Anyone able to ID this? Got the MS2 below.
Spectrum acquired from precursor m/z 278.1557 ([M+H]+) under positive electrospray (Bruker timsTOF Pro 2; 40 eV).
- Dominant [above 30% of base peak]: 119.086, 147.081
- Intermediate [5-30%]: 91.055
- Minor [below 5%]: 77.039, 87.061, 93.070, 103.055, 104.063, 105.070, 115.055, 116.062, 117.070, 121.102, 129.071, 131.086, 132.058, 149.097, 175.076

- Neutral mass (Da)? 277.1478
- Deduce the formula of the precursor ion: C16H21FNO2+
- Which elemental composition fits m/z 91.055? C7H7+
- Which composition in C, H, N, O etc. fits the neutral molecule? C16H20FNO2
- Which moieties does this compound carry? amide; benzene ring
- Connectivity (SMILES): Cc1cc2c(cc1C)C(C(=O)NC1CC(C)(F)C1)CO2
